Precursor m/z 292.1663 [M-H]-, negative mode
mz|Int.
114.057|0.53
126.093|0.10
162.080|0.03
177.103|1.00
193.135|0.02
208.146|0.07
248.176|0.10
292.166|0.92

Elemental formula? C15H23N3O3
Fragment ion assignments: 177.103 C10H13N2O-, 126.093 C7H12NO-, 114.057 C5H8NO2-
Notes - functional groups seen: carboxylic acid; amide; pyrazole
Molecule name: 2-{N-cyclopropyl-2-[(1,3,5-trimethyl-1H-pyrazol-4-yl)methyl]propanamido}acetic acid
Suggested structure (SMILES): Cc1nn(C)c(C)c1CC(C)C(=O)N(CC(=O)O)C1CC1
MS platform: Bruker timsTOF Pro 2
CE: 20 eV
CCS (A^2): 180.4
